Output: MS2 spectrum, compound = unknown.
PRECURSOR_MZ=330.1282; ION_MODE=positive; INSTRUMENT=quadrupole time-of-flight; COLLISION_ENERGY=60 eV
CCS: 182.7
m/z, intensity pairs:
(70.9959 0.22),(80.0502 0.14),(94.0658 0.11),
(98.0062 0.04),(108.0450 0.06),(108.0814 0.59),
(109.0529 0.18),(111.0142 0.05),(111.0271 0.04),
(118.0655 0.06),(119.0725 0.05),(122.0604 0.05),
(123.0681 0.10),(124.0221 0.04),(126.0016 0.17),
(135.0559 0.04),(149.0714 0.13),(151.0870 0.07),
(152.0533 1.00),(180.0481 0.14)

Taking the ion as [M+H]+, the neutral mass is 330.1282 - 1.0073 = 329.1209 Da.
Taking C17H19N3O2S from the 52 candidates at 10 ppm (+3.4 ppm error, RDBE 10).
Assign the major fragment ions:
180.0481 C9H10NOS+, loss of C8H10N2O
152.0533 C8H10NS+, loss of C9H10N2O2
149.0714 C8H9N2O+, loss of C9H11NOS
126.0016 C5H4NOS+, loss of C12H16N2O
123.0681 C7H9NO+, loss of C10H11N2OS
109.0529 C6H7NO+, loss of C11H13N2OS
108.0814 C7H10N+, loss of C10H10N2O2S
94.0658 C6H8N+, loss of C11H12N2O2S
80.0502 C5H6N+, loss of C12H14N2O2S
Fragment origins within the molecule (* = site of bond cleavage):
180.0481 *C(=O)c1sc(CC2CC2)nc1C
152.0533 *c1sc(CC2CC2)nc1C
149.0714 *N1CCOc2ncc(C)cc21
126.0016 *C(=O)c1sc(*)nc1C
Compound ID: 2-(cyclopropylmethyl)-4-methyl-5-{7-methyl-1H,2H,3H-pyrido[2,3-b][1,4]oxazine-1-carbonyl}-1,3-thiazole; molecular formula C17H19N3O2S; SMILES Cc1cnc2c(c1)N(C(=O)c1sc(CC3CC3)nc1C)CCO2
